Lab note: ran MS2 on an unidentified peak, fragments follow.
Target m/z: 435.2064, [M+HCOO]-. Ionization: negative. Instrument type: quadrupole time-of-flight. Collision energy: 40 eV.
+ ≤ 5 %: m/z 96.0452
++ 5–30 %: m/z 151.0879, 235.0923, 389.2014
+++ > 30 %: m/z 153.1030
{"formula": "C20H30N4O2S", "smiles": "CN1CC2C(CCCN2C(=O)NCC2CCN(Cc3cccs3)CC2)C1=O"}
